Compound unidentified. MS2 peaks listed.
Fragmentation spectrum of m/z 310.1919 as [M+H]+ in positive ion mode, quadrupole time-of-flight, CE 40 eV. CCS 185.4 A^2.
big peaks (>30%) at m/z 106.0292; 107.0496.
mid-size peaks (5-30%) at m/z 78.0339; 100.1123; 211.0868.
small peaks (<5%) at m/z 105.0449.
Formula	C19H23N3O
Smiles	CC1CCCCN1Cc1ccc(NC(=O)c2ccncc2)cc1
Name	N-{4-[(2-methylpiperidin-1-yl)methyl]phenyl}pyridine-4-carboxamide
